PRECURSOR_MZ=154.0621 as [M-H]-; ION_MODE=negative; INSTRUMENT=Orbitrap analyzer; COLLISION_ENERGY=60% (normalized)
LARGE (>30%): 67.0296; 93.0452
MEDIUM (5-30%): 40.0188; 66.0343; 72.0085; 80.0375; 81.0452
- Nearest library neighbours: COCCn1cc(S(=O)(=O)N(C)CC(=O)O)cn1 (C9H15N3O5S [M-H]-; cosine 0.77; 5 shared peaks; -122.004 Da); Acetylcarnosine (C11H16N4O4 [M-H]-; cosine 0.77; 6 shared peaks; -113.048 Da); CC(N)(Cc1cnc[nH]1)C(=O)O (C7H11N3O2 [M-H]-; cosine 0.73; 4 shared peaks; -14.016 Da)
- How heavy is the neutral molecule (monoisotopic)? 155.0695
- Provide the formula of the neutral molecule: C6H9N3O2
- Predicted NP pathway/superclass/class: Amino acids and Peptides; Small peptides; Aminoacids
- Compound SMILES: NC(Cc1cnc[nH]1)C(=O)O
- Name: L-histidine
- Natural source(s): Caenorhabditis elegans, Phaseolus vulgaris, among others
